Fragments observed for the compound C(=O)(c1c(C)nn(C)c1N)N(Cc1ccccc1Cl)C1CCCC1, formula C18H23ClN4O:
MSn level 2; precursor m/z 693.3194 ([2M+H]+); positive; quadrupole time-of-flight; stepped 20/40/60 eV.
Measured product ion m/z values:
# large, > 30 %
347.164 [C18H24ClN4O+]
# medium, 5–30 %
138.066 [C6H8N3O+]
# small, ≤ 5 %
138.071 / 210.102
Ion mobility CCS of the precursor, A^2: 263.1
